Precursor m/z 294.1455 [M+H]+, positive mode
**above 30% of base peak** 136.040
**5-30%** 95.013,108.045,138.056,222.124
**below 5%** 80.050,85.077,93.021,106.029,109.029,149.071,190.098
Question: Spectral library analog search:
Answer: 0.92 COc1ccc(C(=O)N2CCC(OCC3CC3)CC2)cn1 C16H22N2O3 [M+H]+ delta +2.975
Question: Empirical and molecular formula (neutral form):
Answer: C14H19N3O4
Question: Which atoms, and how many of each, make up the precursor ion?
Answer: C14H20N3O4+
Question: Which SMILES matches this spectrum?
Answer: CCOC(=O)N1CCN(C(=O)c2ccc(OC)nc2)CC1
Question: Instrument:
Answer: Bruker timsTOF Pro 2
Question: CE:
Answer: 40 eV
Question: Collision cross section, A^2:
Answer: 171.1
